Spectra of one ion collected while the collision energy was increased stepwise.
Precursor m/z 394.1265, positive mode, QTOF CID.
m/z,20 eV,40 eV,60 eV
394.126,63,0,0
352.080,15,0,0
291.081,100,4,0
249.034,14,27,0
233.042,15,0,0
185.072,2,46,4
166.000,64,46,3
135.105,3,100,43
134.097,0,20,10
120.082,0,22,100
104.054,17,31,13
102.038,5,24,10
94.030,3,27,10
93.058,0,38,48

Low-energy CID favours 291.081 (C14H15N2O3S+), whereas high-energy CID favours 120.082 (C8H10N+).
{"adduct": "[M+H]+", "fragments": "352.080 C15H18N3O3S2+; 291.081 C14H15N2O3S+; 249.034 C11H9N2O3S+; 185.072 C11H9N2O+; 166.000 C4H8NO2S2+; 135.105 C9H13N+; 134.097 C9H12N+; 120.082 C8H10N+", "formula": "C18H23N3O3S2", "smiles": "CC(C)c1ccccc1NC(=O)c1cc(S(=O)(=O)N2CCSCC2)c[nH]1"}
